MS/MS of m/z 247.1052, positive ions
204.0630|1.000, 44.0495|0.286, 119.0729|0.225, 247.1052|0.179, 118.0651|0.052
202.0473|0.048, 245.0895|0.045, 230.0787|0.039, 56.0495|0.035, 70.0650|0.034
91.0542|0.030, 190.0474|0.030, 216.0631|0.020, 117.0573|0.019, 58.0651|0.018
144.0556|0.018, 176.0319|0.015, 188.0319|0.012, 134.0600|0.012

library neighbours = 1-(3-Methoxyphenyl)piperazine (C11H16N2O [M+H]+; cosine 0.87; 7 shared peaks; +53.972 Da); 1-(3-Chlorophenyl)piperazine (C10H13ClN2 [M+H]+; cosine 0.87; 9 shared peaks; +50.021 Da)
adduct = [M+H]+
neutral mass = 246.0980
candidate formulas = C11H13F3N2O (-0.3 ppm), C14H12F2N2 (+4.3 ppm), C8H14F4N2O2 (-4.9 ppm); 6 CHNOPSFCl formulas within 5 ppm
formula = C11H13F3N2O
smiles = FC(F)(F)Oc1ccc(N2CCNCC2)cc1
instrument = Orbitrap ID-X
collision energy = 45% (normalized)
